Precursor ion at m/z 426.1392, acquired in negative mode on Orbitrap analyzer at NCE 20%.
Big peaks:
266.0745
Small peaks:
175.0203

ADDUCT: [M-H]-
FORMULA: C24H21N5OS
FRAGMENTS: 266.0745 C15H12N3S-
SMILES: Cc1[nH]c(=O)c(C#N)c(C)c1CSc1nnc(-c2ccccc2)n1Cc1ccccc1
